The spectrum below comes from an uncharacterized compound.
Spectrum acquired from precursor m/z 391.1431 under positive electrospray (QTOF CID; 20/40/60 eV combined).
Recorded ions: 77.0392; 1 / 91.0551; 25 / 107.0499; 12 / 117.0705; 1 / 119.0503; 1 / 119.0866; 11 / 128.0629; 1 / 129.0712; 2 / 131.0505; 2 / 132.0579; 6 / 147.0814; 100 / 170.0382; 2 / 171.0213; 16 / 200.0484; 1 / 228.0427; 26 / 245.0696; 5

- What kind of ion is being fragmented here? [M+H]+
- What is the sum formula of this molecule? C20H23ClN2O4
- Deduced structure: COc1cc(CNC2CCCOc3ccccc32)cc(Cl)c1OCC(N)=O
